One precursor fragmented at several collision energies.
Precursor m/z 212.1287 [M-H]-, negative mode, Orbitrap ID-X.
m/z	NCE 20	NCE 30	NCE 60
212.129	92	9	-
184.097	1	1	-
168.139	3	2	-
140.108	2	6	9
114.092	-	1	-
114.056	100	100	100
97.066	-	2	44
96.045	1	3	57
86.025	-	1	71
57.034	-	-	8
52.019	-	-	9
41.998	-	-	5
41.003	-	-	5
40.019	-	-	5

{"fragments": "114.056 C5H8NO2-, 97.066 C6H9O-, 96.045 C5H6NO-, 86.025 C3H4NO2-", "formula": "C11H19NO3", "smiles": "CC(C)(C)CC(=O)NC1(C(=O)O)CCC1"}
